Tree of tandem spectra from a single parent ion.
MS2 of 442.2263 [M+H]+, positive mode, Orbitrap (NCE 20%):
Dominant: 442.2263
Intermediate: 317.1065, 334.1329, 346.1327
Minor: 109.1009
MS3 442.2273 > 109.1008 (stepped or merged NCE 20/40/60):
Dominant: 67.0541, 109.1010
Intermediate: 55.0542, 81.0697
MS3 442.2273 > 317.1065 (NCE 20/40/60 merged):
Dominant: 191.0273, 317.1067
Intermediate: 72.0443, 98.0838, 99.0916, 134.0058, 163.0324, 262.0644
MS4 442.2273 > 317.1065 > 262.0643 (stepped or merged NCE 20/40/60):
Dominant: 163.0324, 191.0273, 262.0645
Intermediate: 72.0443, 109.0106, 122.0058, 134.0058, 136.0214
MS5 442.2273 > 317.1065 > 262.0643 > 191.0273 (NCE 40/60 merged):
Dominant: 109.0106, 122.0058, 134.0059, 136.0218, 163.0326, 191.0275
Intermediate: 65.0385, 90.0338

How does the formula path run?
C23H32N5O2S+ -(C15H19N5O2S)-> C8H13+
C23H32N5O2S+ -(C8H15N)-> C15H17N4O2S+ -(C3H5N)-> C12H12N3O2S+ -(C3H5NO)-> C9H7N2OS+
Q: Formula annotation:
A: C23H31N5O2S
Q: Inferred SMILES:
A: CN1CCN(C(=O)c2cc(-c3cccs3)n(CC(=O)NCCC3=CCCCC3)n2)CC1
